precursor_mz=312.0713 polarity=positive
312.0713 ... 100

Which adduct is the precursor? [M+H]+. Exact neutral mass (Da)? 311.0641. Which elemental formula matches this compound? C15H10FN5S. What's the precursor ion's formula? C15H11FN5S+. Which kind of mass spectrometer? Orbitrap ID-X. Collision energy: NCE 20.
